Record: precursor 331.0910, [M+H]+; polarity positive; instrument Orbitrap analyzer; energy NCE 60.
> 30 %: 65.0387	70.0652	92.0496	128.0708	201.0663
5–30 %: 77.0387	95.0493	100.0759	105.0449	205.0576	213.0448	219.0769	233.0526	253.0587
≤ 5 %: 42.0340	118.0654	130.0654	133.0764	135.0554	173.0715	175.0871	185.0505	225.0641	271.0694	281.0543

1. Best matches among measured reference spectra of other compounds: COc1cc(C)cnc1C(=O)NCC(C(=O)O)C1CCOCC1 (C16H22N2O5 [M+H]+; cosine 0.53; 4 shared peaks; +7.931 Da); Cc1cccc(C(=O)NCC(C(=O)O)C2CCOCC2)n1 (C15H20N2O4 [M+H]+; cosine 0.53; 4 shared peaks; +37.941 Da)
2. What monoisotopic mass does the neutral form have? 330.0827
3. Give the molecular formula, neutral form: C14H13F3N2O4
4. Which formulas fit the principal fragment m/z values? 253.0587 C12H8F3N2O+, 219.0769 C11H11N2O3+, 205.0576 C11H7F2N2+, 201.0663 C11H9N2O2+, 77.0387 C6H5+
